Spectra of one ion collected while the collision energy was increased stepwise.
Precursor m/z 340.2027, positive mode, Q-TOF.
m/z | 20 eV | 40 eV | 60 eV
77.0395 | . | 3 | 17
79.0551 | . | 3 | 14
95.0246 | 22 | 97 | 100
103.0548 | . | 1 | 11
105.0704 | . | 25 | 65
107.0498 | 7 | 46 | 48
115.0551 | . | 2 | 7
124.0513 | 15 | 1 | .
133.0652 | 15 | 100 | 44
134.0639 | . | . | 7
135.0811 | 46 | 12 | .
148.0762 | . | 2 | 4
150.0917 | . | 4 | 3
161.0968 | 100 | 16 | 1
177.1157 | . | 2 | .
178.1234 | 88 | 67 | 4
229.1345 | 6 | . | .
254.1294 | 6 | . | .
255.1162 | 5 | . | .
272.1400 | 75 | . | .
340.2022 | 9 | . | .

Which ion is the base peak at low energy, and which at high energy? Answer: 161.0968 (C11H13O+) and 95.0246 (C4H3N2O+), respectively.
1. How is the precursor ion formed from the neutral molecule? [M+H]+
2. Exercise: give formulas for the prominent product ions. 272.1400 C15H18N3O2+; 178.1234 C11H16NO+; 161.0968 C11H13O+; 135.0811 C9H11O+; 133.0652 C9H9O+; 124.0513 C5H6N3O+; 107.0498 C7H7O+; 105.0704 C8H9+
3. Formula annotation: C20H25N3O2
4. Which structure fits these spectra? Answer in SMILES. CCOc1ccc(C2CC2NC(=O)c2ccnn2C2CCCC2)cc1
